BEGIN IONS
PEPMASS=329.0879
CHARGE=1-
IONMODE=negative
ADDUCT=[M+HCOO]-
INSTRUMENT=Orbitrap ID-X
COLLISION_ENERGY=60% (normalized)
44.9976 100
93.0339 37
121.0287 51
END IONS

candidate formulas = C13H16O7 (+0.3 ppm), C14H15ClF2N2 (+1.8 ppm), C14H12N4O3 (-4.4 ppm); 17 CHNOPSFCl formulas within 5 ppm
formula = C13H16O7
rdbe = 6
class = Organic oxygen compounds > Organooxygen compounds
np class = Shikimates and Phenylpropanoids / Phenolic acids (C6-C1) / Simple phenolic acids
smiles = O=Cc1ccccc1OC1OC(CO)C(O)C(O)C1O
name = Helicin
reported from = Crepis foetida
